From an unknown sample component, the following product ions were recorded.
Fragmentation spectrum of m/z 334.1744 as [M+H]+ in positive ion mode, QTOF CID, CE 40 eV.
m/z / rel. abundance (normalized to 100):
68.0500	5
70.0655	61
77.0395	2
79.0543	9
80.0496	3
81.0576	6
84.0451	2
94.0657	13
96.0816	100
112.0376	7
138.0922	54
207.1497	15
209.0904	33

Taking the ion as [M+H]+, the neutral mass is 334.1744 - 1.0073 = 333.1671 Da.
Formula: C15H22F3N3O2, +2.1 ppm, RDBE 5 (one of 34 candidates at 10 ppm).
Major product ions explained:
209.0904 C8H12F3N2O+, loss of C7H11NO
207.1497 C12H19N2O+, loss of C3H4F3NO
112.0376 C3H5F3N+, loss of C12H18N2O2
96.0816 C6H10N+, loss of C9H13F3N2O2
81.0576 C5H7N+, loss of C10H16F3N2O2
70.0655 C4H8N+, loss of C11H15F3N2O2; pyrrolinium (proline/pyrrolidine immonium)
68.0500 C4H6N+, loss of C11H17F3N2O2
Cleaved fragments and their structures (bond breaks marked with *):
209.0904 *CN1CCCC1C(=O)NCC(F)(F)F
207.1497 *C1CCCN1Cc1ncc(C(C)(C)C)o1
81.0576 *CN1CCCC1*
70.0655 *C1CCCN1*
The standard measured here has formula C15H22F3N3O2 and structure CC(C)(C)c1cnc(CN2CCCC2C(=O)NCC(F)(F)F)o1.
Stereochemistry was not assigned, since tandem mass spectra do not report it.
